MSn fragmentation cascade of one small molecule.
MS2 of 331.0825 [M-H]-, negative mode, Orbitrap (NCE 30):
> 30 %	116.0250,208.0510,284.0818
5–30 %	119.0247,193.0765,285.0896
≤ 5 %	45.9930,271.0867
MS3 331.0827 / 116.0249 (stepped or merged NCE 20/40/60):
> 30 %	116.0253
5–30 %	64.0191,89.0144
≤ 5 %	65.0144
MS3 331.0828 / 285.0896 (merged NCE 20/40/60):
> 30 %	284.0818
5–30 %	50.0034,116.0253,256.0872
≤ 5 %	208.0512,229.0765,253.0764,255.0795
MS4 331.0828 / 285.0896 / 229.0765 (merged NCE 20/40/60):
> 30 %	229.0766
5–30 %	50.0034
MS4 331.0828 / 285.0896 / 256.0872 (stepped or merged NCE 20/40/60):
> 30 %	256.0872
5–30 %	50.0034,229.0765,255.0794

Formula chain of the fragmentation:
C18H11N4O3-, minus C12H9NO3 gives C6H2N3-
C18H11N4O3-, minus NO2 gives C18H11N3O-, minus CHO gives C17H10N3-
Which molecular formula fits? C18H12N4O3. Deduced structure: O=[N+]([O-])c1ccc(Nc2ccccc2-c2ccccc2)c2nonc12. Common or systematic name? 10074-G5.
